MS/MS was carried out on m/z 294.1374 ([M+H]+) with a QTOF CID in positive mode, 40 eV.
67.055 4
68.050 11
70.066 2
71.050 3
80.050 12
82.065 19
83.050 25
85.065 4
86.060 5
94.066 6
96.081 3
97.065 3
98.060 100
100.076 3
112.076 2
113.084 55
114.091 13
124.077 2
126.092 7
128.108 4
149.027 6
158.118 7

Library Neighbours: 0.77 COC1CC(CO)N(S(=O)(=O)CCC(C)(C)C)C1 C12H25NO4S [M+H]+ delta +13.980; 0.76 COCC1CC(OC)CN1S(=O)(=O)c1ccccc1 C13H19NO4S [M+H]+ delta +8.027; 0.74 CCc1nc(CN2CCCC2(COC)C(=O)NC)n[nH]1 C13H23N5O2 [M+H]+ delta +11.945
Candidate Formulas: C10H17F2N5O3 (+0.6 ppm), C11H21FN3O3P (-1.1 ppm), C12H23NO5S (+1.5 ppm), C13H16FN5O2 (+4.5 ppm), C18H16FN3 (-9.2 ppm); 24 CHNOPSFCl formulas within 10 ppm
Formula: C12H23NO5S
Fragments: 113.084 C6H11NO+; 98.060 C5H8NO+; 83.050 C5H7O+
Groups: methoxy; sulfonamide; pyrrolidine
Smiles: COCC1CC(OC)CN1S(=O)(=O)CC1CCOC1
Name: (2S,4S)-4-methoxy-2-(methoxymethyl)-1-[(oxolan-3-yl)methanesulfonyl]pyrrolidine
